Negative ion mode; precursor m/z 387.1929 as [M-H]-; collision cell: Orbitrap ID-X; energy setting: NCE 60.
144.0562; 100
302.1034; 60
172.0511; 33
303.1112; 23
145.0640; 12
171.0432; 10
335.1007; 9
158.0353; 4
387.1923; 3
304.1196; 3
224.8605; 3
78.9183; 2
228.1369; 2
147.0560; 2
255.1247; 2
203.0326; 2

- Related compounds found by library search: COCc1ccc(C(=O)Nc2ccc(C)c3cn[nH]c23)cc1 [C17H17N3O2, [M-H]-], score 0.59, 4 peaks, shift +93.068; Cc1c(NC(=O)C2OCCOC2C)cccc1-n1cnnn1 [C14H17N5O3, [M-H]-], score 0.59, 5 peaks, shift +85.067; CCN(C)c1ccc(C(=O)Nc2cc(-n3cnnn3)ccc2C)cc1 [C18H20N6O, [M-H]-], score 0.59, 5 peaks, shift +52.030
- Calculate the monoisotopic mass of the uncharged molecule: 388.2012
- Write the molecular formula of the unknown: C22H24N6O
- Which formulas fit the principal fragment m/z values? 302.1034 C17H12N5O-; 172.0511 C9H6N3O-; 144.0562 C8H6N3-
- Sum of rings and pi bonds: 14
- Top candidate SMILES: CC1CCCN1Cc1nc2ccc(NC(=O)c3ccc4c(cnn4C)c3)cc2[nH]1
